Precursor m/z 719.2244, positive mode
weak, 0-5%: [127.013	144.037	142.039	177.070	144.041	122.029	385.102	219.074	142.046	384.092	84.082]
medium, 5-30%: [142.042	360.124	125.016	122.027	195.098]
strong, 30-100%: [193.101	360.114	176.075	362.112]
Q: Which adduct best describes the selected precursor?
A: [2M+H]+
Q: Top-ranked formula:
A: C15H22ClN3O3S
Q: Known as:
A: 1-[(2-chlorophenyl)methyl]-3-[1-(ethanesulfonyl)piperidin-4-yl]urea
Q: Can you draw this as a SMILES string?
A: CCS(=O)(=O)N1CCC(NC(=O)NCc2ccccc2Cl)CC1
Q: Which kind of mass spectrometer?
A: Bruker timsTOF Pro 2
Q: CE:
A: stepped 20/40/60 eV
